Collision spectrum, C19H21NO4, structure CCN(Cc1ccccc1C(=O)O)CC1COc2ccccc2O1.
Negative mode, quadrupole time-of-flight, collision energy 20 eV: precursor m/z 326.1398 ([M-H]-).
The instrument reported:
108.022 26 C6H4O2-
109.030 57 C6H5O2-
216.103 2 C13H14NO2-
282.150 23 C18H20NO2-
326.140 100 C19H20NO4-
